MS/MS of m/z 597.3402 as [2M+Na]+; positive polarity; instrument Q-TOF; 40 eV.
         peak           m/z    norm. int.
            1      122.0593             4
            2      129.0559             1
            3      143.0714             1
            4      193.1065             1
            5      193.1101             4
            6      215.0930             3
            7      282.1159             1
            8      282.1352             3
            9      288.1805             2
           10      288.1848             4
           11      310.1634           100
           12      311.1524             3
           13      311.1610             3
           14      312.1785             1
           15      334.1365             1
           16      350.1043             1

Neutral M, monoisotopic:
287.1746
Proposed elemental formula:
C15H21N5O
MS2 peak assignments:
310.1634 C15H21N5NaO+, 193.1101 C9H13N4O+, 122.0593 C7H8NO+
How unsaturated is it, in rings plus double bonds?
8
Notes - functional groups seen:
amide
Output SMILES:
n1nc(CNC(=O)c2ccc(C)n2C)n(C)c1C1CCC1
Name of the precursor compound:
N-[(5-cyclobutyl-4-methyl-4H-1,2,4-triazol-3-yl)methyl]-1,5-dimethyl-1H-pyrrole-2-carboxamide
